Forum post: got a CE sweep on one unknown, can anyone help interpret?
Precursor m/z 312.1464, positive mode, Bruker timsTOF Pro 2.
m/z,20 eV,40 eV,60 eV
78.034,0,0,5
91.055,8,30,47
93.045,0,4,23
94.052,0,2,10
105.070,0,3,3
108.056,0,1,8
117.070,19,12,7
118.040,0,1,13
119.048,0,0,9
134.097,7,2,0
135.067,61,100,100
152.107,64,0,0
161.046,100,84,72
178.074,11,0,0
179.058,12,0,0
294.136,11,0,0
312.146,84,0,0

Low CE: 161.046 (C7H5N4O+) most intense. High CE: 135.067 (C6H7N4+) most intense.
1. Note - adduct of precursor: [M+H]+
2. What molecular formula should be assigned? C16H17N5O2
3. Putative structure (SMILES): O=C(Nc1nc2ccccn2n1)NC(CO)Cc1ccccc1
